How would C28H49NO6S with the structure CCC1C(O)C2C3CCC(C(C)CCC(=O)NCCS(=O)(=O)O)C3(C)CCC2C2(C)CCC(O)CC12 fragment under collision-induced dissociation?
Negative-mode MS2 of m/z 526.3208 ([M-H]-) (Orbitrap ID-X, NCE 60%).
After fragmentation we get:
79.9566 : 16 = O3S-, 80.9643 : 8 = HO3S-, 106.9800 : 12 = C2H3O3S-, 124.0066 : 26 = C2H6NO3S-, 526.3211 : 100
